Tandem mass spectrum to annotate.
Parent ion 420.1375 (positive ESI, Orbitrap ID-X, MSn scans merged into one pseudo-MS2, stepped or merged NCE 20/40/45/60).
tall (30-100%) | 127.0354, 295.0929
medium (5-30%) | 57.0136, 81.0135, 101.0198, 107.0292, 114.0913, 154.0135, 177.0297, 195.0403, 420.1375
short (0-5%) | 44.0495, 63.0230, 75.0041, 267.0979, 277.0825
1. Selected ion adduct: [M+H]+
2. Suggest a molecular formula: C20H19F2N3O5
3. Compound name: Dolutegravir
4. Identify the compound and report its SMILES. CC1CCOC2Cn3cc(C(=O)NCc4ccc(F)cc4F)c(=O)c(O)c3C(=O)N12
